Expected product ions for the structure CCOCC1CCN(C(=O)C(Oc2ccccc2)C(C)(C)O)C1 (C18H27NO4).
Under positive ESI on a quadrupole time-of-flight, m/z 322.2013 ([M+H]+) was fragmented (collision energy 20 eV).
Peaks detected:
Mass,Abund
84.082,5
112.076,18
128.071,8
130.123,25
147.082,5
156.103,100
175.076,25
182.155,4
210.150,89
246.150,7
304.192,32
322.202,28
